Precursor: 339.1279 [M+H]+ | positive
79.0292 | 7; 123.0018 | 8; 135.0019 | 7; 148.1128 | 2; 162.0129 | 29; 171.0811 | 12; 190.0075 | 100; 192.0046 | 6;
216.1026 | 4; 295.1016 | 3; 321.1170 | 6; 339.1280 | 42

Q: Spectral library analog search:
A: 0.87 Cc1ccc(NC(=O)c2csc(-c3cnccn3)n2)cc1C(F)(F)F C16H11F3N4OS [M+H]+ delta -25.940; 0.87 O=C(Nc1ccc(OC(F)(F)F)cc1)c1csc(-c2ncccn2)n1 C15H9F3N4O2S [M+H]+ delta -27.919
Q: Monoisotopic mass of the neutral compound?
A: 338.1201
Q: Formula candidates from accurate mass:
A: C18H18N4OS (+1.5 ppm), C16H25Cl2FO2 (-2.8 ppm), C15H16F2N4O3 (+4.7 ppm), C11H19FN4O7 (-9.3 ppm), C10H19FN6O4S (+10.0 ppm); 72 CHNOPSFCl formulas within 10 ppm
Q: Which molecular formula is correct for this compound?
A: C18H18N4OS
Q: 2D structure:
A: CCN(C(=O)c1csc(-c2cnccn2)n1)c1cc(C)cc(C)c1
Q: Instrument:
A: Bruker timsTOF Pro 2
Q: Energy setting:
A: stepped 20/40/60 eV
Q: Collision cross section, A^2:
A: 182.0
